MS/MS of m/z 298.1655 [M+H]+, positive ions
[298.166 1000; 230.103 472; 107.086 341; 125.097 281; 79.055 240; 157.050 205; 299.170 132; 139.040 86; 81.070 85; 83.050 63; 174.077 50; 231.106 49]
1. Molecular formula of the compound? C15H23NO5
2. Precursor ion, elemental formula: C15H24NO5+
3. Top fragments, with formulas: 230.103 C10H16NO5+; 157.050 C7H9O4+; 139.040 C7H7O3+; 125.097 C8H13O+; 107.086 C8H11+; 83.050 C5H7O+; 81.070 C6H9+; 79.055 C6H7+
4. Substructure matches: amide, alcohol
5. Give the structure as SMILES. O=C(NC1CCOC(C2CC2)C1)C1=CC(O)C(O)C(O)C1
6. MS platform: Bruker timsTOF Pro 2
7. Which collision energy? 20 eV
8. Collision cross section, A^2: 173.7
